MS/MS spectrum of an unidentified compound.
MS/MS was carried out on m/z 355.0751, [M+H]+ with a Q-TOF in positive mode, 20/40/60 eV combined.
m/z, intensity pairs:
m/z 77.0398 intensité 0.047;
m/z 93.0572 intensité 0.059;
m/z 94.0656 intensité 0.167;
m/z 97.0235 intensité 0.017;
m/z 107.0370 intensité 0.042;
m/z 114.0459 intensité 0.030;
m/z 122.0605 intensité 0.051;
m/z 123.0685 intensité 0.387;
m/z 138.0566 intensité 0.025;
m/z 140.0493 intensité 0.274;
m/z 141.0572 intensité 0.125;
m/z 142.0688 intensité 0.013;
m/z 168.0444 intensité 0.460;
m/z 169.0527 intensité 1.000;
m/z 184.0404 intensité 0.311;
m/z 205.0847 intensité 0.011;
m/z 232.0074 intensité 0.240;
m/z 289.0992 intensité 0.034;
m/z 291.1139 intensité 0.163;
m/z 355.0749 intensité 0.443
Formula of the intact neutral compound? C18H14N2O4S
Proposed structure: COc1cccc(NS(=O)(=O)c2ccc3c4c(cccc24)C(=O)N3)c1
Substance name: N-(3-methoxyphenyl)-3-oxo-2-azatricyclo[6.3.1.0,4,12]dodeca-1(11),4(12),5,7,9-pentaene-9-sulfonamide
